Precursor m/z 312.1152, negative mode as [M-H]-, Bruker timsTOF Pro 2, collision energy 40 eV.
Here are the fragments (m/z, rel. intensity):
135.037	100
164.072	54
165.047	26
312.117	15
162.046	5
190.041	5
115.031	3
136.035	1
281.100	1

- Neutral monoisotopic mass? 313.1227
- Identify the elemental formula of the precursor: C17H15FN3O2-
- Determine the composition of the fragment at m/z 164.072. C9H10NO2-
- Give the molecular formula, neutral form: C17H16FN3O2
- Determine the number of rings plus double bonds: 11
- Substructure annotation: amide; methoxy; benzene ring; imidazole; aryl fluoride
- Output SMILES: COCc1ccc(C(=O)NCc2nc3cc(F)ccc3[nH]2)cc1
